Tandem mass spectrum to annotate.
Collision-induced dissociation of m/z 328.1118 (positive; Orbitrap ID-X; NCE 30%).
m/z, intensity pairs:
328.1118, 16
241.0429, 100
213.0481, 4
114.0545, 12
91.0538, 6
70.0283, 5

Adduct [M+H]+ -> M = 328.1118 - 1.0073 = 327.1045 Da
Accurate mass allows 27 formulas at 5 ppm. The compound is C17H17N3O2S (+1.1 ppm, 11 rings plus double bonds).
Given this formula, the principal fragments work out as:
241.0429 C13H9N2OS+, loss of morpholine (C4H9NO)
213.0481 C12H9N2S+, loss of C5H9NO2
114.0545 C5H8NO2+, loss of C12H10N2S
70.0283 C3H4NO+, loss of C14H14N2OS
Parts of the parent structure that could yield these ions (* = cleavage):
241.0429 *C(=O)c1cc2c(C)nn(-c3ccccc3)c2s1
213.0481 *c1cc2c(C)nn(-c3ccccc3)c2s1
114.0545 *C(=O)N1CCOCC1
Answer: C17H17N3O2S, Cc1nn(-c2ccccc2)c2sc(C(=O)N3CCOCC3)cc12
